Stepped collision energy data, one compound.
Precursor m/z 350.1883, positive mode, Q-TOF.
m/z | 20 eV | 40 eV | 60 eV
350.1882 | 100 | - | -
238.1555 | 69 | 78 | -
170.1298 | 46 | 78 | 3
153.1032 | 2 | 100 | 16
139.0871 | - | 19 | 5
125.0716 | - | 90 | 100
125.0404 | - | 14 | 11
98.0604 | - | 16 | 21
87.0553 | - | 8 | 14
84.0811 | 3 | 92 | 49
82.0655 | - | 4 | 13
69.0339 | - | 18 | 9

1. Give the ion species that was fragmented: [M+H]+
2. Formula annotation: C18H24FN3O3
3. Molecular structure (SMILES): O=C(CCCOc1ccc(F)cc1)N1CCC(N2CCNC2=O)CC1
